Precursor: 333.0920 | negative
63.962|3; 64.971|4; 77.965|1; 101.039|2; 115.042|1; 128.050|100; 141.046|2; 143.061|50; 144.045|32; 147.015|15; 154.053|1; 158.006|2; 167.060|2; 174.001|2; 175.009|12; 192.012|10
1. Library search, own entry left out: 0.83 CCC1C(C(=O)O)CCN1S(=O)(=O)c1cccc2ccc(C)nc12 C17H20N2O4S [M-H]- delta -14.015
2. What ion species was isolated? [M-H]-
3. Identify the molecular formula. C16H18N2O4S
4. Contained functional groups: carboxylic acid, sulfonamide, benzene ring, pyridine, piperidine
5. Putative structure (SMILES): O=C(O)CC1CCCCN1S(=O)(=O)c1cccc2cnccc12
6. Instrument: Bruker timsTOF Pro 2
7. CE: 60 eV
8. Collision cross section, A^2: 174.8
